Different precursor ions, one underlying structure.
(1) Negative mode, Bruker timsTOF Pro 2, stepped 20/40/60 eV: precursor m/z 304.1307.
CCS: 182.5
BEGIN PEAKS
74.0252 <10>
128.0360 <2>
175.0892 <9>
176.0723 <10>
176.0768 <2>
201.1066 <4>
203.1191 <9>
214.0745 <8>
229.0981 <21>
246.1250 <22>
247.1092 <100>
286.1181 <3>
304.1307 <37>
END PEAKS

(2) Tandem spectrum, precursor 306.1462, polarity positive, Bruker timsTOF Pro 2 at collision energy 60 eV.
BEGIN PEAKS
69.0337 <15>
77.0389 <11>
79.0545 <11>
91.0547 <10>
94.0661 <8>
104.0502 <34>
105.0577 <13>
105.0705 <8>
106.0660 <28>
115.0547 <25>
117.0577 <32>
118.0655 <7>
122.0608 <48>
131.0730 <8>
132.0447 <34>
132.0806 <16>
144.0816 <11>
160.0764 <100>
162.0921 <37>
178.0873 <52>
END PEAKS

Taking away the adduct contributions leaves 305.1380 from 304.1307 as [M-H]-; 305.1389 from 306.1462 as [M+H]+.
{"formula": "C15H19N3O4", "fragments": "from the [M+H]+ precursor, 178.0873 C10H12NO2+, 162.0921 C10H12NO+, 160.0764 C10H10NO+, 132.0447 C8H6NO+, 122.0608 C7H8NO+", "smiles": "CC(NC(=O)COc1ccc(N2CCCC2=O)cc1)C(N)=O"}
